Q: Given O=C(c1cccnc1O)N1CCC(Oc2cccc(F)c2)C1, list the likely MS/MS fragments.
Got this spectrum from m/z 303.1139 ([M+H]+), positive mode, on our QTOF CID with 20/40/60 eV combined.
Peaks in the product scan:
strong (>30%): 122.025 182.098 [C10H13FNO+] 303.115 [C16H16FN2O3+]
medium (5-30%): 94.029
